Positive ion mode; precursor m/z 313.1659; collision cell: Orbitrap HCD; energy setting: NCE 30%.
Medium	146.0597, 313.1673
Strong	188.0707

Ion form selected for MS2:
[M+H]+
Which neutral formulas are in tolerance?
C17H20N4O2 (0.0 ppm), C8H22FN8O2P (-0.4 ppm), C9H22ClFN8O (-0.9 ppm), C9H24N6O4S (+2.1 ppm), C14H29FO2S2 (-2.2 ppm); 17 CHNOPSFCl formulas within 5 ppm
MolecularFormula:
C17H20N4O2
Fragment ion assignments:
188.0707 C11H10NO2+; 146.0597 C9H8NO+
Compound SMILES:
CC(=O)N1CCc2cc(C(=O)Nc3c(C)c(C)nn3C)ccc21
